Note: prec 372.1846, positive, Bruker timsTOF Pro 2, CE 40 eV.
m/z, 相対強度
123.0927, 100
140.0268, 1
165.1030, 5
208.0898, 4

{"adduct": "[M+H]+", "neutral_mass": "371.1764", "candidate_formulas": "C21H26ClN3O (+2.4 ppm), C11H27ClFN9S (-2.5 ppm), C15H27F2NO7 (+4.8 ppm), C14H31FN3O3PS (-9.3 ppm); 55 CHNOPSFCl formulas within 10 ppm", "formula": "C21H26ClN3O", "fragments": "208.0898 C12H15ClN+, 165.1030 C9H13N2O+, 123.0927 C7H11N2+", "smiles": "Cc1nn(C)c(C)c1CCC(=O)N1CC2(CCCC2)c2cccc(Cl)c21"}
